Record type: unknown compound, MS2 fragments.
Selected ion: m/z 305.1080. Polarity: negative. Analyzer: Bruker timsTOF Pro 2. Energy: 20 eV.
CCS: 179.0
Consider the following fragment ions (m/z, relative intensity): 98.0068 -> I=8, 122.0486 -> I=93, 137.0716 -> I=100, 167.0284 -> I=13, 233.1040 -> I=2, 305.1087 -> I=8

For [M-H]- the neutral molecule weighs 305.1080 + 1.0073 = 306.1153.
Accurate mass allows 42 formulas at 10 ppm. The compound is C14H18N4O2S (+0.8 ppm, 8 rings plus double bonds).
Candidate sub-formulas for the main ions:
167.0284 C7H7N2OS-, loss of C7H10N2O
137.0716 C7H9N2O-, loss of C7H8N2OS
122.0486 C6H6N2O-, loss of C8H11N2OS
98.0068 C4H4NS-, loss of C10H13N3O2
These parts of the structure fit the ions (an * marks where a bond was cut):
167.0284 *C(=O)NC(C)c1ncc(C)s1
137.0716 *Nc1ccc(OC)nc1C
98.0068 *c1ncc(C)s1
Match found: C14H18N4O2S / c1nc(C(C)NC(=O)Nc2ccc(OC)nc2C)sc1C
